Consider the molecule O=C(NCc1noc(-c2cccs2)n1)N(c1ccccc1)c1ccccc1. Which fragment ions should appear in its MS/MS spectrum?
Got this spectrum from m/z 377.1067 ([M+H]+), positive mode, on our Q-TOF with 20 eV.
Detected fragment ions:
+++ (above 30% of base peak): m/z 196.0764	170.0971
++ (5-30%): m/z 377.1073	208.0180	168.0814
+ (below 5%): m/z 225.1027
Collision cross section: 190.8
